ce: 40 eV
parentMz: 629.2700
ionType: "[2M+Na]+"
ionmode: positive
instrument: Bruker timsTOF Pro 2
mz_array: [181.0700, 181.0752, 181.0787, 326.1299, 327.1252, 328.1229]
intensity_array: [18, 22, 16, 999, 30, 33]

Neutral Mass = 303.1405
Formula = C16H21N3OS
Groups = amide; thioether; benzene ring; imidazole
Name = N,N-diethyl-2-{[1-(3-methylphenyl)-1H-imidazol-2-yl]sulfanyl}acetamide
Smiles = c1(SCC(=O)N(CC)CC)nccn1-c1cccc(C)c1
